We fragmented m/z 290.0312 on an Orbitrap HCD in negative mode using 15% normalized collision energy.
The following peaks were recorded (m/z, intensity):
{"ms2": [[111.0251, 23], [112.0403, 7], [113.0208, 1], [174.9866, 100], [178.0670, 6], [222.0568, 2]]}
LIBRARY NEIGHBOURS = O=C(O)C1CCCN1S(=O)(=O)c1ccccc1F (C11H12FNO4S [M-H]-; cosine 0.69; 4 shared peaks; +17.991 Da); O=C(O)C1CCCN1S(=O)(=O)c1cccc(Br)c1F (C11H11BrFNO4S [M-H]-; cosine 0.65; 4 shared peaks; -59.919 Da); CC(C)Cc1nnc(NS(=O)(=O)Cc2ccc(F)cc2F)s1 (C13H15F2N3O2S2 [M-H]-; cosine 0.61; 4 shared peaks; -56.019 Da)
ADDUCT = [M-H]-
FORMULA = C11H11F2NO4S
FRAGMENTS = 112.0403 C5H6NO2-
RDBE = 6
SMILES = O=C(O)C1CCCN1S(=O)(=O)c1c(F)cccc1F
